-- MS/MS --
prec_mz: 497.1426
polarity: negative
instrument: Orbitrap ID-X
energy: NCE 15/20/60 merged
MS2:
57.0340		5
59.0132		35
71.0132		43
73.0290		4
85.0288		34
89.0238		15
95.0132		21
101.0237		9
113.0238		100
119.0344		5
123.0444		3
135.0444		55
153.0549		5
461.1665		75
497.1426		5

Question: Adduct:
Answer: [M+Cl]-
Question: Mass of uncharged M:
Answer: 462.1737
Question: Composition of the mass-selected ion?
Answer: C20H30ClO12-
Question: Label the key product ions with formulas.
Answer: 135.0444 C8H7O2-, 113.0238 C5H5O3-, 85.0288 C4H5O2-, 71.0132 C3H3O2-, 59.0132 C2H3O2-
Question: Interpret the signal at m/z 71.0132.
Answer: C3H3O2-
Question: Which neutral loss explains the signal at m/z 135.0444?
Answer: C12H23ClO10
Question: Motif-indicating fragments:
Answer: 113.0238 = hexuronic-acid or hexose ring fragment; 59.0132 = acetate or sugar cross-ring ion
Question: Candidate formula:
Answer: C20H30O12
Question: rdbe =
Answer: 6
Question: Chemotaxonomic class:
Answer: Organic oxygen compounds > Organooxygen compounds
Question: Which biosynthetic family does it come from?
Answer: Shikimates and Phenylpropanoids > Phenylethanoids (C6-C2) > Phenylethanoids
Question: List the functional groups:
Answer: phenol, alcohol, glycoside, benzene ring
Question: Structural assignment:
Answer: C1(C)OC(OC2C(O)C(CO)OC(OCCc3ccc(O)c(O)c3)C2O)C(O)C(O)C1O
Question: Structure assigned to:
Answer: Verbasoside
Question: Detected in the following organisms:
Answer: Rehmannia glutinosa, Barleria strigosa, among others
